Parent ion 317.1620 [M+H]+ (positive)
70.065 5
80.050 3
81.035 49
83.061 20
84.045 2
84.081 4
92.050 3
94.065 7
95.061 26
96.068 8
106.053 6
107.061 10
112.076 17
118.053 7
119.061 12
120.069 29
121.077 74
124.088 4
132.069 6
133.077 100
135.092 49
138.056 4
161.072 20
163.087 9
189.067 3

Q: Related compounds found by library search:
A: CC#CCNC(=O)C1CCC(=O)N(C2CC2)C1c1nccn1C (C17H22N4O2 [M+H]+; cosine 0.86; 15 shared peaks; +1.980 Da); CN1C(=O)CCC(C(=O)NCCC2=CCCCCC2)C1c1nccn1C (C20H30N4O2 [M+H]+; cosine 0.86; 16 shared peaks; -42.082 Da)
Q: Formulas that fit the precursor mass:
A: C13H21FN4O4 (+0.1 ppm), C10H22F2N4O5 (-3.5 ppm), C16H20N4O3 (+3.7 ppm), C11H18F2N8O (-7.7 ppm); 35 CHNOPSFCl formulas within 10 ppm
Q: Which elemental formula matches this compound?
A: C16H20N4O3
Q: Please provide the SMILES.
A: CN1C(=O)CCC(C(=O)NCc2ccoc2)C1c1nccn1C
Q: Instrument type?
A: Bruker timsTOF Pro 2
Q: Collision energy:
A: 60 eV
